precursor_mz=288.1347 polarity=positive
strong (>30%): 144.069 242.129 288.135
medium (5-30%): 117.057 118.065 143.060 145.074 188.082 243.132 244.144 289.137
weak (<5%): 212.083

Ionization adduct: [M+H]+
Neutral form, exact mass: 287.1270
Formula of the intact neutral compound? C15H17N3O3
Which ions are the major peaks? 244.144 C14H18N3O+, 242.129 C14H16N3O+, 144.069 C9H8N2+
Which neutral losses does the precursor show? CO2 (carbon dioxide) to 244.144, CH2O2 (formic acid (or H2O + CO)) to 242.129
Proposed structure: c1(C(=O)NC(C(=O)O)C(C)C)ccc(-n2ccnc2)cc1
Annotated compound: (2S)-2-{[4-(1H-imidazol-1-yl)phenyl]formamido}-3-methylbutanoic acid
MS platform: Bruker timsTOF Pro 2
Which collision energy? stepped 20/40/60 eV
CCS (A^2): 179.6
